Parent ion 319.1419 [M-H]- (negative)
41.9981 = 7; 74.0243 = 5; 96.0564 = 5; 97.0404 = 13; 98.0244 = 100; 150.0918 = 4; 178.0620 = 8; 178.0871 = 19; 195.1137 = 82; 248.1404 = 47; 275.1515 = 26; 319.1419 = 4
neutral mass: 320.1485
candidate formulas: C16H16N8 (-1.9 ppm), C15H20N4O4 (+2.3 ppm), C13H25N2O5P (-2.9 ppm), C13H22F2N4OS (+2.9 ppm), C10H21ClN8O2 (+4.9 ppm); 16 CHNOPSFCl formulas within 5 ppm
formula: C15H20N4O4
fragments: 275.1515 C14H19N4O2-; 195.1137 C10H15N2O2-; 178.0871 C10H12NO2-; 98.0244 C4H4NO2-; 97.0404 C4H5N2O-
smiles: O=C(O)Cn1cc(NC(=O)C2CC(=O)N(C3CCCC3)C2)cn1
instrument: Orbitrap ID-X
collision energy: NCE 30%
